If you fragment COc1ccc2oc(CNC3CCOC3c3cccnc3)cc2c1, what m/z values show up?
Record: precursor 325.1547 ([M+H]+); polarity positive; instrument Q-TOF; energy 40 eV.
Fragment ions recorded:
**Dominant (>30%)** 161.0602
**Intermediate (5-30%)** 110.0605	146.0367
**Minor (<5%)** 92.0500	93.0574	108.0448	118.0417	133.0765	148.0761	150.0919	175.0397
